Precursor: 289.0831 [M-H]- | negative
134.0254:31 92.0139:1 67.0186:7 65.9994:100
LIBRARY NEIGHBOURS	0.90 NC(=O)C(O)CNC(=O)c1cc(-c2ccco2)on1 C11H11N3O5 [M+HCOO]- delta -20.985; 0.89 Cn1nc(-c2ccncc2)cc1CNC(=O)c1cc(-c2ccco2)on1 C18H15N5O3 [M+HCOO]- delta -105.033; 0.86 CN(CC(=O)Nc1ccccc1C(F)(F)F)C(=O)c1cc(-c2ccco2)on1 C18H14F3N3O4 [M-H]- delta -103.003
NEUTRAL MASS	290.0903
FORMULA	C14H14N2O5
FRAGMENTS	134.0254 C7H4NO2-; 67.0186 C4H3O-; 65.9994 C3NO-
SMILES	o1cccc1-c1cc(C(=O)N2CCCC(C(=O)O)C2)no1
NAME	1-[5-(furan-2-yl)-1,2-oxazole-3-carbonyl]piperidine-3-carboxylic acid
INSTRUMENT	Bruker timsTOF Pro 2
COLLISION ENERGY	60 eV
CCS	168.1
